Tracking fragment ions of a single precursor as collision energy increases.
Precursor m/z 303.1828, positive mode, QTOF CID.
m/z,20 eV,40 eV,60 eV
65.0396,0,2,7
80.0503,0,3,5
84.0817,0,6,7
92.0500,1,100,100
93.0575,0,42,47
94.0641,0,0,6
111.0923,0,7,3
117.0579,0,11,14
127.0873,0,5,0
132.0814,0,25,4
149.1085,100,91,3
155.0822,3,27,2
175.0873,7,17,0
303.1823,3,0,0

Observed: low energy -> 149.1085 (C9H13N2+) base peak; high energy -> 92.0500 (C6H6N+) base peak.
{"adduct": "[M+H]+", "fragments": "175.0873 C10H11N2O+; 155.0822 C7H11N2O2+; 149.1085 C9H13N2+; 132.0814 C9H10N+; 117.0579 C8H7N+; 93.0575 C6H7N+; 92.0500 C6H6N+", "formula": "C16H22N4O2", "smiles": "C1CCNC(=O)C(NC(=O)N(Cc2ccccn2)C2CC2)C1", "name": "3-cyclopropyl-1-(2-oxoazepan-3-yl)-3-[(pyridin-2-yl)methyl]urea"}
